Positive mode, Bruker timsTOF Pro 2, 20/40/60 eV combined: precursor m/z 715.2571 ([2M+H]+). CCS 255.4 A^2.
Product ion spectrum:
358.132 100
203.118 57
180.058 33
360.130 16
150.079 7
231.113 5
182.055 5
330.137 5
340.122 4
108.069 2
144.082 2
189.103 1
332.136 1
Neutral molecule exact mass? 357.1244
Which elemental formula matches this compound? C19H20ClN3O2
Label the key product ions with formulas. 358.132 C19H21ClN3O2+; 330.137 C18H21ClN3O+; 231.113 C13H15N2O2+; 203.118 C12H15N2O+; 180.058 C10H11ClN+
What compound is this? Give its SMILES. O=C1C(Nc2ccc(NC(C)=O)cc2)CCCN1c1ccccc1Cl
